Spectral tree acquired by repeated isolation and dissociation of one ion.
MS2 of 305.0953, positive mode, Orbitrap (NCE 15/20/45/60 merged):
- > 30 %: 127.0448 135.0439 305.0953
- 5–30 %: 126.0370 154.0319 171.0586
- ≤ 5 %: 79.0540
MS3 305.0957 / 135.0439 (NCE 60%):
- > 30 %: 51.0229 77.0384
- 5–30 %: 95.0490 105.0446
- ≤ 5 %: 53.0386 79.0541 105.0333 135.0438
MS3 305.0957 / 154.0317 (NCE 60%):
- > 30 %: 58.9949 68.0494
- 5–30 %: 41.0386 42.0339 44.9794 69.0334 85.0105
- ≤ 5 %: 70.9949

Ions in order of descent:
C15H17N2O3S+, minus C7H10N2OS gives C8H7O2+
C15H17N2O3S+, minus C8H9NO2 gives C7H8NOS+
Adduct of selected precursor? [M+H]+
Identify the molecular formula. C15H16N2O3S
Can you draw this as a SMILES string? Cc1nc(C)c(CC(=O)NCc2ccc3c(c2)OCO3)s1
